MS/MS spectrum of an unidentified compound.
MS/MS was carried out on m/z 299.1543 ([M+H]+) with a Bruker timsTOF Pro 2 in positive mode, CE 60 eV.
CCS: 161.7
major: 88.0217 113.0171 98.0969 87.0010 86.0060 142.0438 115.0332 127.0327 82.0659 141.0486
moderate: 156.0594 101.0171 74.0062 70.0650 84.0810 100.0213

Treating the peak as [M+H]+ leaves a neutral of 299.1543 - 1.0073 = 298.1470 Da.
With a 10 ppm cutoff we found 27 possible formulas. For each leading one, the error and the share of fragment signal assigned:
C13H22N4O2S +2.3 ppm, 100%
C10H20F2N4O4 +5.9 ppm, 74%
C15H20F2N2O2 -7.6 ppm, 74%
C8H20F2N8S -9.9 ppm, 100%
In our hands C13H22N4O2S and C8H20F2N8S covered the product ions equally; we went with C13H22N4O2S (+2.3 ppm, RDBE 5).
Major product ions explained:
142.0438 C5H8N3S+, loss of C8H15NO2
127.0327 C5H7N2S+, loss of C8H16N2O2
115.0332 C4H7N2S+, loss of C9H16N2O2
113.0171 C4H5N2S+, loss of C9H18N2O2
98.0969 C6H12N+, loss of C7H11N3O2S
87.0010 C2H3N2S+, loss of C11H20N2O2
82.0659 C5H8N+, loss of C8H15N3O2S
Solution: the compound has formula C13H22N4O2S and SMILES CCc1nsc(N2CCCN(C(CC)C(=O)O)CC2)n1.
The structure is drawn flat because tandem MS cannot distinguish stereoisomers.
